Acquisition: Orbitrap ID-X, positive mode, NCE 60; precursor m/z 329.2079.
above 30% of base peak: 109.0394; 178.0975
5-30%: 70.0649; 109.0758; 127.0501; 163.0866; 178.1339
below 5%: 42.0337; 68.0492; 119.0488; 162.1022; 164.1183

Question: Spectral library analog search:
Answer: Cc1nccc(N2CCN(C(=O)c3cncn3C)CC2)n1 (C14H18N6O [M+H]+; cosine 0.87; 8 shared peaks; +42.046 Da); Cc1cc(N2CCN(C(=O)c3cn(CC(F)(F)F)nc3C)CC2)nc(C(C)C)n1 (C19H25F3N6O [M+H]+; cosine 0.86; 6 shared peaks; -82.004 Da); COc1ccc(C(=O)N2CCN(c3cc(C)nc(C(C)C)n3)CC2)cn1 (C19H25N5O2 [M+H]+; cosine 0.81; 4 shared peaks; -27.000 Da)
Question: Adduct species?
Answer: [M+H]+
Question: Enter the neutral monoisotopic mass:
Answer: 328.2012
Question: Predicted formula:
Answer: C17H24N6O
Question: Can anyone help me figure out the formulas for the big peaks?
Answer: 178.0975 C9H12N3O+, 109.0394 C5H5N2O+, 70.0649 C4H8N+
Question: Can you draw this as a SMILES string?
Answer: N1(c2cc(C)nc(C(C)C)n2)CCN(C(=O)c2ccnn2C)CC1
